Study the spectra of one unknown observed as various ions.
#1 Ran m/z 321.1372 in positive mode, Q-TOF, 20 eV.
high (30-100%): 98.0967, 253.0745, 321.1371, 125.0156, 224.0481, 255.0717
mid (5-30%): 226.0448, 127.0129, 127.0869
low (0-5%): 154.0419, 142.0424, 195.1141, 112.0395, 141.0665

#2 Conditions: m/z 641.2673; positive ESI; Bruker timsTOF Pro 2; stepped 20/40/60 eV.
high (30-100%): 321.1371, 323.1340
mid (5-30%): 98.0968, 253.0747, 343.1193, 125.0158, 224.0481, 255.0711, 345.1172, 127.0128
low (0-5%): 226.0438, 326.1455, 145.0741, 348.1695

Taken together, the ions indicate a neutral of 320.1299 from 321.1372 as [M+H]+, 320.1300 from 641.2673 as [2M+H]+.
FORMULA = C17H21ClN2O2
FRAGMENTS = from the [2M+H]+ precursor, 321.1371 C17H22ClN2O2+, 253.0747 C12H14ClN2O2+, 224.0481 C11H11ClNO2+, 125.0158 C7H6Cl+, 98.0968 C6H12N+
SMILES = O=C(NCc1ccccc1Cl)C1CC(=O)N(C2CCCC2)C1
